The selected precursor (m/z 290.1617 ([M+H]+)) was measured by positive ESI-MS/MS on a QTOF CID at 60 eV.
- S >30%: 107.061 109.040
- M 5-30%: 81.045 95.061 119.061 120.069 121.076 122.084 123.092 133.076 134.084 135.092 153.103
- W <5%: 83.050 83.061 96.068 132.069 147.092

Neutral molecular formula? C14H19N5O2. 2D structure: C(NC(=O)c1c[nH]c(C)n1)C1CCOC1c1nccn1C.
